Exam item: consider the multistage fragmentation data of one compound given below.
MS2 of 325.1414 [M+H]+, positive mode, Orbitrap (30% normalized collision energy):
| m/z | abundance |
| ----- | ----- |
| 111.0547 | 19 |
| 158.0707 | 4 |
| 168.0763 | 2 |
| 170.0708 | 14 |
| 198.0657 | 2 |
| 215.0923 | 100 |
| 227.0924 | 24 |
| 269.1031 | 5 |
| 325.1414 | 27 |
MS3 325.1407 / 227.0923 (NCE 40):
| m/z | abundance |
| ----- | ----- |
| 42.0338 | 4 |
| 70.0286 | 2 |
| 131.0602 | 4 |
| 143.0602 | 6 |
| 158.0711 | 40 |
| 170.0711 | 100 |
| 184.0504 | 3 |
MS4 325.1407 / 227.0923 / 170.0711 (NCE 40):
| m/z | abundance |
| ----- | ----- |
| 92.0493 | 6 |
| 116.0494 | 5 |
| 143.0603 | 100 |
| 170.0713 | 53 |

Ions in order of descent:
C16H17N6O2+, minus C4H6N2O gives C12H11N4O+, minus C2H3NO gives C10H8N3+
FORMULA	C16H16N6O2
SMILES	Cc1noc(CCN2CC(O)=C(c3nc4ccccc4[nH]3)C2=N)n1
